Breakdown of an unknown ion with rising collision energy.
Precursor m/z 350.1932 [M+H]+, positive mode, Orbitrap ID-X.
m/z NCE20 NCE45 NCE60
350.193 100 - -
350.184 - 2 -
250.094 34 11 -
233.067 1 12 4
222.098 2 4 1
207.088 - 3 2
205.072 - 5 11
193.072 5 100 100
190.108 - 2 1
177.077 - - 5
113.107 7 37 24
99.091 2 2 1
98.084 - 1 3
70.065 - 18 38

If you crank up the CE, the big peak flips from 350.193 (C15H24N7O3+) to 193.072 (C8H9N4O2+).
{"formula": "C15H23N7O3", "smiles": "CN1CCN(Cc2nc3c(c(=O)n(C)c(=O)n3C)n2CC(N)=O)CC1"}
